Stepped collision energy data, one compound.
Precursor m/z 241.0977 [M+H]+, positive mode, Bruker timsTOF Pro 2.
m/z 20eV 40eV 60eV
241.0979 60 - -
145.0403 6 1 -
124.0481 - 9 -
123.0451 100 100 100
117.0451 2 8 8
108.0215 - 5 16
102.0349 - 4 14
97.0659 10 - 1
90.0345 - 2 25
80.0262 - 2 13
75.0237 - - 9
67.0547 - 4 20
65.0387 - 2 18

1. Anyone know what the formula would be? C14H12N2O2
2. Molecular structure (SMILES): CCc1ccc(C(=O)Nc2ccc(C#N)cc2)o1
